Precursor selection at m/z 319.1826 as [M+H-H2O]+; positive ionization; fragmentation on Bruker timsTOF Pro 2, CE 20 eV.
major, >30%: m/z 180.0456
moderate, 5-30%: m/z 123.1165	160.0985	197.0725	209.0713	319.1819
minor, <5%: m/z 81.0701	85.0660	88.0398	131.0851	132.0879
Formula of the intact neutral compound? C18H25FN2O3. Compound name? N-(2-cyclohexyl-2-hydroxypropyl)-5-acetamido-2-fluorobenzamide. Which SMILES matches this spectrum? CC(=O)Nc1ccc(F)c(C(=O)NCC(C)(O)C2CCCCC2)c1.
